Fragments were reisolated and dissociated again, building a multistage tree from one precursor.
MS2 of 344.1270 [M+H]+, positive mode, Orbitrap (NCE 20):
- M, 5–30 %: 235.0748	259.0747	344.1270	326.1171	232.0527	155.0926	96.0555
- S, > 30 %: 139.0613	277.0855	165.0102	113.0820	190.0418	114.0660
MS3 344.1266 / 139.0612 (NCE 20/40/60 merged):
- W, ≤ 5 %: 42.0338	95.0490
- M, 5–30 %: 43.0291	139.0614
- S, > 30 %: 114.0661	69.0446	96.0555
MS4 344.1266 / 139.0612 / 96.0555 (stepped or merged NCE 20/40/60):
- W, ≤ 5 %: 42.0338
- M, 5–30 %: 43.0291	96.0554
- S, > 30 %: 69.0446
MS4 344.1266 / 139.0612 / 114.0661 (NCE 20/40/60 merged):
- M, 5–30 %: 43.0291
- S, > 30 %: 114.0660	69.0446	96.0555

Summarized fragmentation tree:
C17H19ClN5O+, minus C12H12ClN gives C5H7N4O+, minus CHNO gives C4H6N3+
formula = C17H18ClN5O
smiles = Cn1cnc(CNC(=O)CC(c2ccc(Cl)cc2)n2cccc2)n1
